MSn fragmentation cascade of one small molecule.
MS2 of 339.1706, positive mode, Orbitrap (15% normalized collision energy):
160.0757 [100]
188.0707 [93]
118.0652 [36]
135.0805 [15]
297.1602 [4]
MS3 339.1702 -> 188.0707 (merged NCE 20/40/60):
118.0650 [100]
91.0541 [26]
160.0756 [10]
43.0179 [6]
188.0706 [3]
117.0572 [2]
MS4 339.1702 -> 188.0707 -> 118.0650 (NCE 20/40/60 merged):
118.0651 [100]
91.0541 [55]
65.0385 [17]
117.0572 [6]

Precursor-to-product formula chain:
C20H23N2O3+ -(C9H13NO)-> C11H10NO2+ -(C3H2O2)-> C8H8N+
ADDUCT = [M+H]+
FORMULA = C20H22N2O3
SMILES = COc1cc(C)cc(CNC(=O)C2Cc3ccccc3N2C(C)=O)c1
NAME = (2S)-1-acetyl-N-[(3-methoxy-5-methylphenyl)methyl]-2,3-dihydro-1H-indole-2-carboxamide
